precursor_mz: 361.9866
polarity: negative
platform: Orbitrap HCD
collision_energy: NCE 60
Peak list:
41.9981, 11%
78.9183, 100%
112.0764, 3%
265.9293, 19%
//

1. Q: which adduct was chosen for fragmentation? [M-H]-
2. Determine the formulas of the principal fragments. 265.9293 C7H6BrFNO2S-, 78.9183 Br-, 41.9981 CNO-
3. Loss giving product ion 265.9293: C6H8O
4. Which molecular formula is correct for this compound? C13H15BrFNO3S
5. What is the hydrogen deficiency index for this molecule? 6
6. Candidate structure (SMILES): Brc1cc(S(=O)(=O)NC(=O)C2CC2(C)C)cc(C)c1F
